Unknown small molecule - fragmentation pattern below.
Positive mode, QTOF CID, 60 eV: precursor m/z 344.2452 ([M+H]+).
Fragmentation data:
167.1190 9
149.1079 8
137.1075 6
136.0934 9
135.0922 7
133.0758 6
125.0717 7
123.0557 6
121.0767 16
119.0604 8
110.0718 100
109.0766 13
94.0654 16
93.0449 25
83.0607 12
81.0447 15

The [M+H]+ assignment implies a neutral mass of 344.2452 - 1.0073 = 343.2379 Da.
11 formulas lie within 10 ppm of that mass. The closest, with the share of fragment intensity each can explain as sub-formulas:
C16H30FN5O2 -1.3 ppm, 91%
C19H29N5O +2.1 ppm, 97%
C17H34N3O2P -2.7 ppm, 91%
In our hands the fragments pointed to C19H29N5O: +2.1 ppm, RDBE 8.
My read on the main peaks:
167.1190 C9H15N2O+, loss of C10H15N3
121.0767 C7H9N2+, loss of C12H21N3O
119.0604 C7H7N2+, loss of C12H23N3O
110.0718 C5H8N3+, loss of C14H22N2O
109.0766 C6H9N2+, loss of C13H21N3O
94.0654 C6H8N+, loss of C13H22N4O
93.0449 C5H5N2+, loss of C14H25N3O
83.0607 C4H7N2+, loss of C15H23N3O
81.0447 C4H5N2+, loss of C15H25N3O
Observed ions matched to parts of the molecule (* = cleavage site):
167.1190 *C1CCOC1c1cnn(CC)c1
110.0718 *CNc1cnn(*)c1C
109.0766 *C(*)c1cnn(CC)c1
93.0449 *c1cnn(CC)c1
Formula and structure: C19H29N5O; CCn1cc(C2OCCC2CNc2cnn(C3CCCC3)c2C)cn1
